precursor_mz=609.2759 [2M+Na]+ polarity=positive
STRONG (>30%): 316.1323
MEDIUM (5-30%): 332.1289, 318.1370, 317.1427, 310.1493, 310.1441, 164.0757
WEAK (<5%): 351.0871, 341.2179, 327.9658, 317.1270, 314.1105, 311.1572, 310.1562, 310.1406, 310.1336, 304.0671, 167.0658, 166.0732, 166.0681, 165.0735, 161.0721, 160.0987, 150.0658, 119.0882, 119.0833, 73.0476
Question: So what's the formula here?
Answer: C16H20FNO3
Question: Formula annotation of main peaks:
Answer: 316.1323 C16H20FNNaO3+
Question: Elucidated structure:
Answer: CC1CCC(CO)CN1C(=O)C1Cc2cc(F)ccc2O1
Question: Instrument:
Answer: Bruker timsTOF Pro 2
Question: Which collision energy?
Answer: 60 eV
Question: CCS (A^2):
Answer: 240.3
